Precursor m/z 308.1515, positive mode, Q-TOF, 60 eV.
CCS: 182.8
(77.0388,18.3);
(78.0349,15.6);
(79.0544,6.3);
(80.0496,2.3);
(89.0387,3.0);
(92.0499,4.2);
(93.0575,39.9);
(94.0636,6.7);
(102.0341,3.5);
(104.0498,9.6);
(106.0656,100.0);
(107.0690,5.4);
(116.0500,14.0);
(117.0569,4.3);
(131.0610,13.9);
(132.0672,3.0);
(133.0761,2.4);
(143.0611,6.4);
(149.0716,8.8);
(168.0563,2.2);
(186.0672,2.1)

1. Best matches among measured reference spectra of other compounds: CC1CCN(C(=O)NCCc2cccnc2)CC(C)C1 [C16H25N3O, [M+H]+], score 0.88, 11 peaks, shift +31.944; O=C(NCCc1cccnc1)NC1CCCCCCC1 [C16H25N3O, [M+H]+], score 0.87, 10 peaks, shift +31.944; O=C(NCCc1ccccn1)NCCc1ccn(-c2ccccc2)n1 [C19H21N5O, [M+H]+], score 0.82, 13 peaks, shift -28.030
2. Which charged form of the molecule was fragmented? [M+H]+
3. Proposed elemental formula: C17H17N5O
4. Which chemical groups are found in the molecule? urea, benzene ring, pyridine, pyrazole
5. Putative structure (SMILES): O=C(NCCc1cccnc1)Nc1cnn(-c2ccccc2)c1
